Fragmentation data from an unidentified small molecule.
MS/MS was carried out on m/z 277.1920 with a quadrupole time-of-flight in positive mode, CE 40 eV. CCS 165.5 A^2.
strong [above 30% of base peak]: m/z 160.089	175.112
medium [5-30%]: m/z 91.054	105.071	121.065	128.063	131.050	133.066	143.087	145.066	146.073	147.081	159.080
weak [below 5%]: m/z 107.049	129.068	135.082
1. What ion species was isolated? [M+H]+
2. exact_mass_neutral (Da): 276.1838
3. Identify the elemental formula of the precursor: C16H25N2O2+
4. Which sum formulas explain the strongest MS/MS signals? 175.112 C12H15O+, 160.089 C11H12O+, 146.073 C10H10O+
5. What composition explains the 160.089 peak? C11H12O+
6. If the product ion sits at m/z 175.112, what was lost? C4H10N2O
7. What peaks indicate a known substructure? 91.054 = benzyl/tropylium
8. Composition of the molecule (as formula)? C16H24N2O2
9. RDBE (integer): 6
10. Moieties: amide; methoxy; tertiary amine; benzene ring
11. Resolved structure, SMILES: COc1ccc2c(c1)CCCC2CNC(=O)CN(C)C
